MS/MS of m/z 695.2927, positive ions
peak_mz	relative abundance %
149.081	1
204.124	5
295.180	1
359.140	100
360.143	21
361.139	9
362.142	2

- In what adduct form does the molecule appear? [2M+Na]+
- Which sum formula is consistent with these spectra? C17H24N2O3S
- Instrument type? Bruker timsTOF Pro 2
- Collision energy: stepped 20/40/60 eV
- Collision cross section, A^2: 257.5
